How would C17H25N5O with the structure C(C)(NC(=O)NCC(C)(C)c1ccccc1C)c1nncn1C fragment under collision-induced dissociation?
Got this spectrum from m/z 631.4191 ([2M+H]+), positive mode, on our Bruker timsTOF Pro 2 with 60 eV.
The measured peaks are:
84.056|999 = C3H6N3+
105.070|27
110.072|307 = C5H8N3+
127.098|925 = C5H11N4+
128.096|26
128.106|22 = C7H14NO+
147.116|28 = C11H15+
153.078|954 = C6H9N4O+
164.143|85 = C11H18N+
